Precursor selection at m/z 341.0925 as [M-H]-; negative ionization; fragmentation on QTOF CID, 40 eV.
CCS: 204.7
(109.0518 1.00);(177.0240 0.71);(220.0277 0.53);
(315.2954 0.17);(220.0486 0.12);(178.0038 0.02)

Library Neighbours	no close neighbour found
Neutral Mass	342.0996
Formula	C16H15ClN6O
Name	5-(2-chlorophenyl)-N-[1-(4H-1,2,4-triazol-3-yl)cyclobutyl]-1H-pyrazole-3-carboxamide
Smiles	O=C(NC1(c2nnc[nH]2)CCC1)c1cc(-c2ccccc2Cl)[nH]n1
